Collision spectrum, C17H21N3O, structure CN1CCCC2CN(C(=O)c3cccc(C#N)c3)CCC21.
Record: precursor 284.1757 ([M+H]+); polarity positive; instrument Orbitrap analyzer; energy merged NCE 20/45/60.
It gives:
'44.049': 0.09 (C2H6N+)
'58.065': 0.16 (C3H8N+)
'67.054': 0.02 (C5H7+)
'70.065': 0.02 (C4H8N+)
'79.054': 0.02 (C6H7+)
'82.065': 0.03 (C5H8N+)
'84.080': 0.11 (C5H10N+)
'95.085': 0.03 (C7H11+)
'96.080': 0.04 (C6H10N+)
'97.088': 0.03 (C6H11N+)
'110.096': 0.08 (C7H12N+)
'120.044': 0.12 (C7H6NO+)
'124.112': 0.05 (C8H14N+)
'130.028': 0.72 (C8H4NO+)
'130.040': 0.16
'138.127': 0.05 (C9H16N+)
'284.176': 1.00 (C17H22N3O+)
